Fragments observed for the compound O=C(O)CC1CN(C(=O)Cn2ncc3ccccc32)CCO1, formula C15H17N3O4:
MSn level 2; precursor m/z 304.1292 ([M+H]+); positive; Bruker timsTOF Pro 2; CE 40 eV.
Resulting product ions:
#ProductMz	Int. [%]
131.061	100
103.055	22
104.052	8
77.039	7
85.029	3
158.082	2
Collision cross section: 167.0
